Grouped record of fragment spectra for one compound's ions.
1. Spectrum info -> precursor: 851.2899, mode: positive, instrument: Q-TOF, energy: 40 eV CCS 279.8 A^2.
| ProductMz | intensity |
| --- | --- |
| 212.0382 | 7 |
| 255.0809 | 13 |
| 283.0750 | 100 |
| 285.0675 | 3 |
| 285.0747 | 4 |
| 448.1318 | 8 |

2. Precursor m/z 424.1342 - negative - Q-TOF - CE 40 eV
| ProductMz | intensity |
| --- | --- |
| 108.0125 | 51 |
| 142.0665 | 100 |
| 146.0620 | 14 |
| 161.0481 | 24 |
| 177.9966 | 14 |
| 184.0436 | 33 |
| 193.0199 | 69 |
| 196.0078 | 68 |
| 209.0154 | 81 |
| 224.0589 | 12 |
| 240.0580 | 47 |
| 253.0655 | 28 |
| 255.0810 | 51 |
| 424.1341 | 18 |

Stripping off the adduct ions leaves 425.1413 from 851.2899 as [2M+H]+; 425.1415 from 424.1342 as [M-H]-.
formula	C22H23N3O4S
fragments	from the [2M+H]+ precursor, 283.0750 C12H15N2O4S+, 212.0382 C9H10NO3S+
name	2-{1-[3-(dimethylsulfamoyl)phenyl]-N-methylformamido}-N-(naphthalen-1-yl)acetamide
smiles	CN(CC(=O)Nc1cccc2ccccc12)C(=O)c1cccc(S(=O)(=O)N(C)C)c1
